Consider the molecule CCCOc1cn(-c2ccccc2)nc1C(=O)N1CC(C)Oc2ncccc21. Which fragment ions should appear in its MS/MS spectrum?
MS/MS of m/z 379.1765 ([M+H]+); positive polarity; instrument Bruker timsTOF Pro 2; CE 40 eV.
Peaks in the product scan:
77.039	5
104.050	31
131.061	6
156.081	9
159.055	16
160.070	5
173.072	7
174.093	7
187.050	100
201.102	28
211.087	18
229.097	48
